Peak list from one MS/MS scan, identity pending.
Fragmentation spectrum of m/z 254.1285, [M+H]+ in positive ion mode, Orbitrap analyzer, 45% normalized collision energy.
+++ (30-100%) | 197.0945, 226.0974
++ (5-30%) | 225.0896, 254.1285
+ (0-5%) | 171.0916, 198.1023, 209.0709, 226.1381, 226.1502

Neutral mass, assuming [M+H]+: 254.1285 - 1.0073 = 253.1212 Da.
My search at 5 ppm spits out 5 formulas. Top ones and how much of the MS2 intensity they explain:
C15H15N3O -1.1 ppm, 99%
C7H19N5O3S +1.4 ppm, 99%
C7H17ClFN7 -2.3 ppm, 71%
Parsimony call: C15H15N3O (-1.1 ppm, RDBE 10) beats C7H19N5O3S, which covers the fragments equally but needs more heteroatom kinds.
What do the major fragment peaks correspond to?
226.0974 C13H12N3O+, loss of ethylene (C2H4)
225.0896 C13H11N3O+, loss of C2H5
198.1023 C12H12N3+, loss of C3H4O
197.0945 C12H11N3+, loss of C3H5O
Pieces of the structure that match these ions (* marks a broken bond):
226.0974 *Oc1ccc2nc3cc(N)ccc3c(N)c2c1
225.0896 *Oc1ccc2nc3cc(N)ccc3c(N)c2c1
The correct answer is Ethacridine, C15H15N3O, SMILES CCOc1ccc2nc3cc(N)ccc3c(N)c2c1.
Is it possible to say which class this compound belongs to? Benzoquinolines
